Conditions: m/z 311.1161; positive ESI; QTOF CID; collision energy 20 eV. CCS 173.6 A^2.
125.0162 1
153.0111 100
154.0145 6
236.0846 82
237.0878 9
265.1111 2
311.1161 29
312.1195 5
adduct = [M+H]+
formula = C15H19ClN2O3
fragments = 236.0846 C13H15ClNO+, 153.0111 C8H6ClO+
rdbe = 7
smiles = Cc1cc(C(=O)N2CCC(C)(NCC(=O)O)C2)ccc1Cl
